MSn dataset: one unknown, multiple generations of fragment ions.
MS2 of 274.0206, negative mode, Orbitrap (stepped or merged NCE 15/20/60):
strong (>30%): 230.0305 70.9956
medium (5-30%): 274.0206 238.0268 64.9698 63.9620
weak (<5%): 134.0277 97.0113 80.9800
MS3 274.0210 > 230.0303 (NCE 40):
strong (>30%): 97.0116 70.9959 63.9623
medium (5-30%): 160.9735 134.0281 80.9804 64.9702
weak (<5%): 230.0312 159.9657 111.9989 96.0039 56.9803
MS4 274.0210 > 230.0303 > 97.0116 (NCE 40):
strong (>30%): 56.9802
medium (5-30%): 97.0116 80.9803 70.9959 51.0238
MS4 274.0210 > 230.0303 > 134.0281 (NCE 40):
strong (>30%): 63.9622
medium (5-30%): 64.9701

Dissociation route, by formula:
C10H12NO4S2- -(CO2)-> C9H12NO2S2- -(C4H7NO2S)-> C5H5S-
C10H12NO4S2- -(CO2)-> C9H12NO2S2- -(C5H4S)-> C4H8NO2S-
1. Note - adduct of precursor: [M-H]-
2. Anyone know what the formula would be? C10H13NO4S2
3. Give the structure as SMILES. Cc1cc(S(=O)(=O)N2CCCC2)sc1C(=O)O
